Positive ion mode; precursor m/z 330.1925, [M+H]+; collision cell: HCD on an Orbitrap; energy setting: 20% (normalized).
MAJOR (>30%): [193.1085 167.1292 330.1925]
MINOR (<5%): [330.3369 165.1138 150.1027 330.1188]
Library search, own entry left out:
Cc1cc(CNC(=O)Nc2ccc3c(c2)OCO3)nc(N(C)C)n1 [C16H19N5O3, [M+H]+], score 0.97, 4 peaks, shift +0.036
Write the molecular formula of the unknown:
C17H23N5O2
Report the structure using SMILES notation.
CCOc1ccccc1NC(=O)NCc1cc(C)nc(N(C)C)n1
